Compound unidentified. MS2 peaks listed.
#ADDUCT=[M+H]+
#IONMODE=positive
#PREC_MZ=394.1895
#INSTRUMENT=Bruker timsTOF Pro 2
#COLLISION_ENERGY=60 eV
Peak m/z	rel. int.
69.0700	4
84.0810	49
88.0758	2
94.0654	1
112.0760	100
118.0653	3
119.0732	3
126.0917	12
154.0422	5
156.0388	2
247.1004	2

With [M+H]+ as the ion type, we get M = 394.1895 - 1.0073 = 393.1822.
Mass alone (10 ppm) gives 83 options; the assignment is C20H28ClN3O3, error +0.8 ppm, RDBE 8.
Main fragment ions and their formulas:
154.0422 C8H9ClN+, loss of C12H20N2O3
126.0917 C7H12NO+, loss of C13H17ClN2O2
112.0760 C6H10NO+, loss of C14H19ClN2O2
84.0810 C5H10N+, loss of C15H19ClN2O3; tetrahydropyridinium (piperidine type)
69.0700 C5H9+, loss of C15H20ClN3O3
Assign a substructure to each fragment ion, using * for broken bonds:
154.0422 *NCC(*)c1ccccc1Cl
126.0917 *C1CCCN(C(C)=O)C1
84.0810 *C1CCCN(*)C1
With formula C20H28ClN3O3, the structure that explains the spectrum is C1(C(=O)NCC(c2ccccc2Cl)N2CCOCC2)CCCN(C(C)=O)C1.
